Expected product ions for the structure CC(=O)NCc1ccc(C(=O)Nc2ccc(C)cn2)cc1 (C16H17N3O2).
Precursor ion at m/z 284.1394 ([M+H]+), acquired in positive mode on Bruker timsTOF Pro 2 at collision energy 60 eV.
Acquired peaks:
63.0230 3
65.0387 8
77.0386 38
79.0542 40
89.0386 100
91.0537 5
92.0495 19
103.0542 3
105.0336 24
105.0574 3
106.0653 55
107.0498 3
116.0496 17
134.0605 15
148.0761 3
176.0706 3
Collision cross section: 173.3
